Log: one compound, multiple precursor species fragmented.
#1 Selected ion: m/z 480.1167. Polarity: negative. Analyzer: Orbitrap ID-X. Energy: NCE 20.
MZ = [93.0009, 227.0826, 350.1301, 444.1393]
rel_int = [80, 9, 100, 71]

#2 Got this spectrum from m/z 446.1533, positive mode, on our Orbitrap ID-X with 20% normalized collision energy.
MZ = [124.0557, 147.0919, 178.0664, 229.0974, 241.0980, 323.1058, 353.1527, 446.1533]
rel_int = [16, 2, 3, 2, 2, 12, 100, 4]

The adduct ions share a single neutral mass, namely 445.1473 from 480.1167 as [M+Cl]-; 445.1460 from 446.1533 as [M+H]+.
- Empirical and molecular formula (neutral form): C22H24FN3O4S
- Major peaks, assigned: from the [M+Cl]- precursor, 444.1393 C22H23FN3O4S-, 350.1301 C20H17FN3O2-, 227.0826 C13H11N2O2-, 93.0009 C2H5O2S-
- Suggested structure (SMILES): c1cc(NC(=O)C2CC(=O)N(c3ccc(F)cc3)C2)cc2c1N(S(=O)(=O)CC)CCC2
